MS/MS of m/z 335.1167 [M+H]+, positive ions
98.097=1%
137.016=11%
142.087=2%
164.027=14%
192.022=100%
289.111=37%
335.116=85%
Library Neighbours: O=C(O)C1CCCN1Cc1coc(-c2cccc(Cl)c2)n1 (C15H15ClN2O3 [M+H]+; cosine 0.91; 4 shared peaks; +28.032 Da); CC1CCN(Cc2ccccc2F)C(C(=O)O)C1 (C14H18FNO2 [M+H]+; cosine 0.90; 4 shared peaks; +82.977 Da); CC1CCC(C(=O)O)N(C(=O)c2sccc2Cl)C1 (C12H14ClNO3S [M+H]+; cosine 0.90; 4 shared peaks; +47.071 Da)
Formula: C17H19ClN2O3
Smiles: CC1CCCC(C(=O)O)N1Cc1coc(-c2cccc(Cl)c2)n1
Instrument: Bruker timsTOF Pro 2
Collision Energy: 20 eV
Ccs: 179.6
